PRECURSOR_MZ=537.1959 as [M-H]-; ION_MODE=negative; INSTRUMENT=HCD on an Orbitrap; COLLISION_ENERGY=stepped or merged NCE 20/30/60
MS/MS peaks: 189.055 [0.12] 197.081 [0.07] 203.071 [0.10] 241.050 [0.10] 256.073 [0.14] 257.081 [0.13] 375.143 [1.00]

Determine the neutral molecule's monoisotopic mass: 538.2050
Formula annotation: C26H34O12
Biosynthetic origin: Shikimates and Phenylpropanoids; Lignans; Arylnaphthalene and aryltetralin lignans
Assigned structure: c1(O)cc2c(cc1OC)CC(O)(CO)C(CO)C2c1ccc(OC2OC(CO)C(O)C(O)C2O)c(OC)c1
Library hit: (+)-Cycloolivil glucoside
Has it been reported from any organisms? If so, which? Stereospermum cylindricum
